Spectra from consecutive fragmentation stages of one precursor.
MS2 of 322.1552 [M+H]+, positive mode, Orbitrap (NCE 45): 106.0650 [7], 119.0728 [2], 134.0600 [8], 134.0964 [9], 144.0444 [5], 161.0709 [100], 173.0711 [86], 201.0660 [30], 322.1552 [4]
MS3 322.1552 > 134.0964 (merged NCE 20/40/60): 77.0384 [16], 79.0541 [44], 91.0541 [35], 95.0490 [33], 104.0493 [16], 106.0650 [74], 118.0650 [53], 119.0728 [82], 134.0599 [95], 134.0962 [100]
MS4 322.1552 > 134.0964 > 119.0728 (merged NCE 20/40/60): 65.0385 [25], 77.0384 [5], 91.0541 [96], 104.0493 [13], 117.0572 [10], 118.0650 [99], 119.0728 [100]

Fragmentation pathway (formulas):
C19H20N3O2+ -(C10H8N2O2)-> C9H12N+ -(CH3)-> C8H9N+
What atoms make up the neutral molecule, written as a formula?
C19H19N3O2
Annotation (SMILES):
CCc1ccccc1NC(=O)COc1nc(C)nc2ccccc12
